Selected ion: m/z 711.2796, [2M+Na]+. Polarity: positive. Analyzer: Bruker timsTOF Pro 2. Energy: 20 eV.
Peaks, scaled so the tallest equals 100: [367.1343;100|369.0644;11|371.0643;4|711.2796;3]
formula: C18H18F2N4O
precursor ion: C36H36F4N8NaO2+
rdbe: 11
